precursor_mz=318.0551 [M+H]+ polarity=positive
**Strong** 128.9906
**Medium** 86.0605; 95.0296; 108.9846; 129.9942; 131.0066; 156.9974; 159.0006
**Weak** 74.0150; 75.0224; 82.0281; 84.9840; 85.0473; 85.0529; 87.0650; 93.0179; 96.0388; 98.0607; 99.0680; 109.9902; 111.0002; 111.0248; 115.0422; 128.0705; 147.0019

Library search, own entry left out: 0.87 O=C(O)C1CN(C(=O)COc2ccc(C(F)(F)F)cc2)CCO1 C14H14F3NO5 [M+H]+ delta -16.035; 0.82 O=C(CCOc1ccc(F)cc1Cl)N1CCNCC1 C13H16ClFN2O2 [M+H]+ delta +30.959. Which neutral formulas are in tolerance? C10H14ClF2NO6 (+0.2 ppm), C7H8F5N7S (-1.2 ppm), C11H18ClF2NOS2 (-2.6 ppm), C13H13ClFNO5 (+3.8 ppm), C10H15F3NO3PS (+5.0 ppm); 71 CHNOPSFCl formulas within 10 ppm. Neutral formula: C13H13ClFNO5. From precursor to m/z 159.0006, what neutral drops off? C6H9NO4. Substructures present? carboxylic acid, amide, benzene ring, morpholine, aryl fluoride, aryl chloride. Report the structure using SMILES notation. O=C(O)C1CN(C(=O)COc2ccc(F)c(Cl)c2)CCO1. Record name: 4-[2-(3-chloro-4-fluorophenoxy)acetyl]morpholine-2-carboxylic acid. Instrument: Bruker timsTOF Pro 2. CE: 60 eV.
